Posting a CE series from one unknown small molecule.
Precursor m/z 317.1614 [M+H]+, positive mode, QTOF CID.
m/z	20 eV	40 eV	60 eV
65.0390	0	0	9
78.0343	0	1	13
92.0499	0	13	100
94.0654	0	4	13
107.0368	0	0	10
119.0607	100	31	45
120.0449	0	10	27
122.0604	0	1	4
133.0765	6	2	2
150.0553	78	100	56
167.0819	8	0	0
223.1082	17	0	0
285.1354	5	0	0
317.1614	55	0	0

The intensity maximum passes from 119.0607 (C7H7N2+) at low energy to 92.0499 (C6H6N+) at high energy.
- Elemental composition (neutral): C16H20N4O3
- Translate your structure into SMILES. COc1nc(C)ccc1C(=O)N1CC(OC)CC1c1ncc[nH]1
- What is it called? 3-[(4R)-2-(1H-imidazol-2-yl)-4-methoxypyrrolidine-1-carbonyl]-2-methoxy-6-methylpyridine
